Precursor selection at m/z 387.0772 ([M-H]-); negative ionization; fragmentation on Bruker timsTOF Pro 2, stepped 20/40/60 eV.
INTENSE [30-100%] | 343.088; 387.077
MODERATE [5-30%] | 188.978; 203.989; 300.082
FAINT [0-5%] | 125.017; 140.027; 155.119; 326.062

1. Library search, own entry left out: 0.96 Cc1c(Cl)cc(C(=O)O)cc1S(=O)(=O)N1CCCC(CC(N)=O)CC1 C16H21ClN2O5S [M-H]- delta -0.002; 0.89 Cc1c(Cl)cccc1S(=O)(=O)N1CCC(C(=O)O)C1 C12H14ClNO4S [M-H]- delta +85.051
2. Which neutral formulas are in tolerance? C16H21ClN2O5S (-3.8 ppm), C12H22ClF4O5P (+3.9 ppm), C20H18ClFN2OS (+8.3 ppm); 188 CHNOPSFCl formulas within 10 ppm
3. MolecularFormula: C16H21ClN2O5S
4. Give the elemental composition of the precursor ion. C16H20ClN2O5S-
5. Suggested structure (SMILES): Cc1c(C(=O)O)cc(Cl)cc1S(=O)(=O)N1CCCC(CC(N)=O)CC1
6. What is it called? 3-{[4-(carbamoylmethyl)azepan-1-yl]sulfonyl}-5-chloro-2-methylbenzoic acid
